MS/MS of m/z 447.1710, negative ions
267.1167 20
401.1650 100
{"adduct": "[M+HCOO]-", "candidate_formulas": "C20H26N4O3S (+0.6 ppm), C10H24F2N10O3S (+1.6 ppm), C14H32Cl2N6OS (-1.8 ppm), C17H33ClF2N2S2 (-3.4 ppm); 60 CHNOPSFCl formulas within 5 ppm", "formula": "C20H26N4O3S", "precursor_ion": "C21H27N4O5S-", "neutral_losses": "CH2O2 (formic acid from the adduct) to 401.1650", "smiles": "CC1CC(C)CN(S(=O)(=O)c2ccc(NC(=O)NCc3cccnc3)cc2)C1", "instrument": "Orbitrap ID-X", "collision_energy": "NCE 15"}
